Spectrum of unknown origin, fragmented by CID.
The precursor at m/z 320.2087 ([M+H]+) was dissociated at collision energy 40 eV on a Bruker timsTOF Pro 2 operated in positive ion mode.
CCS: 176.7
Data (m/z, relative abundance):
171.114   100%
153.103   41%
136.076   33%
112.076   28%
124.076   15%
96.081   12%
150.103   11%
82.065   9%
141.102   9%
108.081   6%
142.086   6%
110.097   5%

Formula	C16H25N5O2
Smiles	NC(=O)CC1(O)CCCN(Cc2nnc(C3CC3)n2C2CC2)C1
